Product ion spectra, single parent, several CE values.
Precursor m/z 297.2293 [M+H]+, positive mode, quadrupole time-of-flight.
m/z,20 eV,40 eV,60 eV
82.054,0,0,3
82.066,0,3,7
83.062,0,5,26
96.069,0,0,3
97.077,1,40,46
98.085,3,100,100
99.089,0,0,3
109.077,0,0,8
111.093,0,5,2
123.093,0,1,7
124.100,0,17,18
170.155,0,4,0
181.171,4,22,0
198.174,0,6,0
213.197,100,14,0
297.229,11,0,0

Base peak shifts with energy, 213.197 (C12H25N2O+) first, then 98.085 (C5H10N2+) at the top of the ramp.
Fragment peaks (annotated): 213.197 C12H25N2O+, 181.171 C11H21N2+, 124.100 C7H12N2+, 98.085 C5H10N2+, 97.077 C5H9N2+, 83.062 C4H7N2+. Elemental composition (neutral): C15H28N4O2. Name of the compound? 4-(2-methoxy-4-methylpentyl)-1-methyl-2-(3-methyl-1,2,4-oxadiazol-5-yl)piperazine. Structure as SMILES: COC(CC(C)C)CN1CCN(C)C(c2nc(C)no2)C1.
